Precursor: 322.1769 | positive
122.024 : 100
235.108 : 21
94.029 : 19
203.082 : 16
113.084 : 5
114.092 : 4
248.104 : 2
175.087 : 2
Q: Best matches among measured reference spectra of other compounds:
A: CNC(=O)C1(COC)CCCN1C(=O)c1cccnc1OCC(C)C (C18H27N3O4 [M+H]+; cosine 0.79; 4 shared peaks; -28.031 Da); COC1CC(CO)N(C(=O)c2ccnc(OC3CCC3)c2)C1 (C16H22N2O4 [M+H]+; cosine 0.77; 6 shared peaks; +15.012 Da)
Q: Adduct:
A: [M+H]+
Q: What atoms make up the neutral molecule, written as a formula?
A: C16H23N3O4
Q: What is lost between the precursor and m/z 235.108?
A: C4H9NO
Q: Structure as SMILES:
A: COCC1(C(N)=O)CCCN1C(=O)c1ccnc(OC(C)C)c1
Q: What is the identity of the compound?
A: 2-(methoxymethyl)-1-[2-(propan-2-yloxy)pyridine-4-carbonyl]pyrrolidine-2-carboxamide
Q: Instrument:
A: Bruker timsTOF Pro 2
Q: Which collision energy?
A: 40 eV
Q: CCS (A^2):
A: 178.1
